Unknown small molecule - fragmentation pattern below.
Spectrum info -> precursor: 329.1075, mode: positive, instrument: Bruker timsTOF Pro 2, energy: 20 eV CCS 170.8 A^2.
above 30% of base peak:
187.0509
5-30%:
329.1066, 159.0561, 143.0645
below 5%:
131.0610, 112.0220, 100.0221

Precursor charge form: [M+H]+
Monoisotopic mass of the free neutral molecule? 328.0994
Molecular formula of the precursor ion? C16H17N4O2S+
MS2 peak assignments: 187.0509 C10H7N2O2+; 159.0561 C9H7N2O+; 143.0645 C6H11N2S+; 131.0610 C8H7N2+; 100.0221 C4H6NS+
What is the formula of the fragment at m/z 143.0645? C6H11N2S+
What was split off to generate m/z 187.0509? C6H10N2S
Chemical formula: C16H16N4O2S
Rings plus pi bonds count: 11
Which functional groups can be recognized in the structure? amide, benzene ring, thiazole
Proposed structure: c1(C)csc(CN(C)C(=O)Cn2c(=O)cnc3ccccc32)n1
